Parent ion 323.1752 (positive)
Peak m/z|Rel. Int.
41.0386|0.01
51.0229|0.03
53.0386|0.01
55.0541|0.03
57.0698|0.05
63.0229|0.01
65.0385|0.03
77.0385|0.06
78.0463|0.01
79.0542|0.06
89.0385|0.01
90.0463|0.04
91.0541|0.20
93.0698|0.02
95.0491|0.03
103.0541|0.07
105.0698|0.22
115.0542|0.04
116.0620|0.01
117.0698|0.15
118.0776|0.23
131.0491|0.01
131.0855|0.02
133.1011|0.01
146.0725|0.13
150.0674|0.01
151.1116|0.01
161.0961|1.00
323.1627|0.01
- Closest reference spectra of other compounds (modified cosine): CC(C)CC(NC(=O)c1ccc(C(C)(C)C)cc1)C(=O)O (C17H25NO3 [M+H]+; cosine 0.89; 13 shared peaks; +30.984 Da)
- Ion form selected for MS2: [M+H]+
- What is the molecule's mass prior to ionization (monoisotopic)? 322.1681
- Formula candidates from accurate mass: C12H23F5N2O2 (-0.1 ppm), C20H22N2O2 (-0.6 ppm), C11H24FN6O2P (-1.0 ppm); 14 CHNOPSFCl formulas within 5 ppm
- Give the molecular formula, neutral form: C20H22N2O2
- Exercise: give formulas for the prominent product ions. 161.0961 C11H13O+, 146.0725 C10H10O+, 118.0776 C9H10+, 117.0698 C9H9+, 79.0542 C6H7+
- Which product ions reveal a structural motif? 77.0385 = phenyl; 57.0698 = butyl cation
- Structure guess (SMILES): Cc1c(C)c(C)n(C(=O)c2ccc(C(C)(C)C)cc2)c(=O)c1C#N
- Instrument: Orbitrap ID-X, MSn scans merged into one pseudo-MS2
- Which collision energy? merged NCE 15/20/40/60
